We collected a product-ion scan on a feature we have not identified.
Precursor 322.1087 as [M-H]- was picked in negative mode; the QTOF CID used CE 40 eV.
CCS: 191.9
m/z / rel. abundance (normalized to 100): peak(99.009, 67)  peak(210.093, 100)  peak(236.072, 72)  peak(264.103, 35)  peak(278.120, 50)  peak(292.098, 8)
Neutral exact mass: 323.1158
For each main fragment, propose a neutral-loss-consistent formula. 292.098 C18H14NO3-, 278.120 C18H16NO2-, 264.103 C17H14NO2-, 236.072 C15H10NO2-, 210.093 C14H12NO-, 99.009 C4H3O3-
Formula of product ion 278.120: C18H16NO2-
Identify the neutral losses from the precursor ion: CH2O (formaldehyde) to 292.098, CO2 (carbon dioxide) to 278.120
Predicted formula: C19H17NO4
IHD? 12
Give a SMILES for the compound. c1(-c2cccc(N3CC(C(=O)O)CC3=O)c2)ccc2c(c1)CCO2
